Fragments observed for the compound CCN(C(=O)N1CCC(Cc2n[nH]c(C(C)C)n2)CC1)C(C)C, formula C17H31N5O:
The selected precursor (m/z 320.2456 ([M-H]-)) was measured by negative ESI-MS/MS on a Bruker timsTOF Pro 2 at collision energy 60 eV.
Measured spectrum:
<5% at m/z 149.0958, 178.1344 [C10H16N3-], 304.2145 [C16H26N5O-].
5-30% at m/z 80.0509 [C5H6N-], 108.0571 [C5H6N3-], 150.1026 [C8H12N3-], 162.1034 [C9H12N3-], 163.1113, 191.1303 [C10H15N4-], 205.1473 [C11H17N4-], 207.1614 [C11H19N4-].
>30% at m/z 123.0797.
